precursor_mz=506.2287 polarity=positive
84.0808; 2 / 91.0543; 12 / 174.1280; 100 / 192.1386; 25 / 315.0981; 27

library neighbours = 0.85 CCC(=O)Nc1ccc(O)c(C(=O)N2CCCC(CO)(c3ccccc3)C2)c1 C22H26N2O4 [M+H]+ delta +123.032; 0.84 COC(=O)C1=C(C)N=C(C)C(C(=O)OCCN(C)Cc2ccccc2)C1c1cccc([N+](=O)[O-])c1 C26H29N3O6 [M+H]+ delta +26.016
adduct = [M+H]+
neutral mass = 505.2213
candidate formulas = C28H31N3O6 (+0.3 ppm), C17H34ClF2N7O6 (-2.6 ppm), C24H38F2NO4PS (-2.6 ppm), C26H28FN7O3 (-4.6 ppm); 127 CHNOPSFCl formulas within 5 ppm
formula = C28H31N3O6
fragments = 315.0981 C16H15N2O5+; 192.1386 C12H18NO+; 174.1280 C12H16N+; 91.0543 C7H7+
smiles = COC(=O)C1=C(C)NC(C)=C(C(=O)OC2CCCN(Cc3ccccc3)C2)C1c1cccc([N+](=O)[O-])c1
name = Benidipine
instrument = Orbitrap ID-X
collision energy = NCE 30%
